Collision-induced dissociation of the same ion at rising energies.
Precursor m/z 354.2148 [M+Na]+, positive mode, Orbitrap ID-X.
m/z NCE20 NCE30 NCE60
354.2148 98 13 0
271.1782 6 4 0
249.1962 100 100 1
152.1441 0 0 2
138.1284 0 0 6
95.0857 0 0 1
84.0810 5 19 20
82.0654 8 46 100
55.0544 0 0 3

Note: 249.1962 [C15H25N2O+] is the top peak at low CE, replaced by 82.0654 [C5H8N+] once the energy is high.
fragments	249.1962 C15H25N2O+; 84.0810 C5H10N+; 82.0654 C5H8N+
formula	C19H29N3O2
smiles	c1(C)cc(C2CCCN2CC(=O)N2CCCC3CCCCC32)no1
